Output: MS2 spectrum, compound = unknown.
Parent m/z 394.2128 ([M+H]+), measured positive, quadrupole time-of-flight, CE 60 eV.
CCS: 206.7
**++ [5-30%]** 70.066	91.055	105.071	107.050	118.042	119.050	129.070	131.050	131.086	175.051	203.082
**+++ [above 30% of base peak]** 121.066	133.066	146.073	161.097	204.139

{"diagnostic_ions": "91.055 = benzyl/tropylium", "formula": "C23H27N3O3", "smiles": "CCn1c(CN2CCC(c3cccc(OC)c3)CC2)nc2cc(C(=O)O)ccc21", "name": "1-ethyl-2-{[4-(3-methoxyphenyl)piperidin-1-yl]methyl}-1H-1,3-benzodiazole-5-carboxylic acid"}
